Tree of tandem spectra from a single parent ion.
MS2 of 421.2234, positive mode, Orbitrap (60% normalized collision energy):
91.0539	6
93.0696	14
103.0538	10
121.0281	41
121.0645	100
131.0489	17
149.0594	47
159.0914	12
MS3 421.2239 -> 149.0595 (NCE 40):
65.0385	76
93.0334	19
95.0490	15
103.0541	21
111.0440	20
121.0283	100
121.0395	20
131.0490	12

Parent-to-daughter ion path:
C24H29N4O3+ -(C15H20N4O)-> C9H9O2+
ADDUCT: [M+H]+
FORMULA: C24H28N4O3
SMILES: CCOc1ccccc1C(=O)N1CCCC1C(=O)NCc1nc2ccccc2n1CC
